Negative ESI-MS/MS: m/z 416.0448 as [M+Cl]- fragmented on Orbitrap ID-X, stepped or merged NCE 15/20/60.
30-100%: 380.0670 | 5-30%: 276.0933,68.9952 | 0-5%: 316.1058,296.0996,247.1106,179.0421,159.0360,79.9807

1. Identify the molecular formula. C17H14F3N3O2S
2. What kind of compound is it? Pyrazoles
3. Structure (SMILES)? Cc1ccc(-c2cc(C(F)(F)F)nn2-c2ccc(S(N)(=O)=O)cc2)cc1
4. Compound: celecoxib
